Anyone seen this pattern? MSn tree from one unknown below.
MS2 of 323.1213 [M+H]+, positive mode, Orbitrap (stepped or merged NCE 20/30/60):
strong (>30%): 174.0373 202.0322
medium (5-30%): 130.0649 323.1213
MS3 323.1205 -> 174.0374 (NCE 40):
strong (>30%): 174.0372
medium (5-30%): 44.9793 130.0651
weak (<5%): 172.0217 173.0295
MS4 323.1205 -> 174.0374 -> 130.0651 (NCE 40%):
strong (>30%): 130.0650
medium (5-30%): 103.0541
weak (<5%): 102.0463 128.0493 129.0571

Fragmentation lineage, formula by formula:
C19H19N2OS+ -(C9H11NO)-> C10H8NS+ -(CS)-> C9H8N+
1. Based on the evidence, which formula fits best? C19H18N2OS
2. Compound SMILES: Cc1cccc(C)c1NC(=O)CSc1cccc2cccnc12
